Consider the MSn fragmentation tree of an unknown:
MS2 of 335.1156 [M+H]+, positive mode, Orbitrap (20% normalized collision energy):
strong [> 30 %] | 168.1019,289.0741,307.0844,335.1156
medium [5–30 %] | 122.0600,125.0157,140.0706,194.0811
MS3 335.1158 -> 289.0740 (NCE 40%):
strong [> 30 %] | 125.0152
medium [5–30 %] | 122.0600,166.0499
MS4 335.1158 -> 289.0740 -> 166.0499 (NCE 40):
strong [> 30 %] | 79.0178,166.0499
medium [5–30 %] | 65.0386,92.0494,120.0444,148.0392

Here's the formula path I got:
C17H20ClN2O3+ -(C2H6O)-> C15H14ClN2O2+
{"formula": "C17H19ClN2O3", "smiles": "c1(C)[nH]c(C(=O)OCC)c(C)c1C(=O)NCc1cccc(Cl)c1"}
